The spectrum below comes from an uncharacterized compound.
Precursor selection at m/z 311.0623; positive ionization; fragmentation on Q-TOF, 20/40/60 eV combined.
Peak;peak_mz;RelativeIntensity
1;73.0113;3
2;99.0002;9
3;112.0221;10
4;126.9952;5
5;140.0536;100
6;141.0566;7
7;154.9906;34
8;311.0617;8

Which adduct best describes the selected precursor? [M+H]+
What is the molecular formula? C14H15ClN2O2S
Does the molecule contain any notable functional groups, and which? amide; phenol; benzene ring; thiazole; aryl chloride
Structure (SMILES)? CCC(NC(=O)c1ccc(O)c(Cl)c1)c1ncc(C)s1
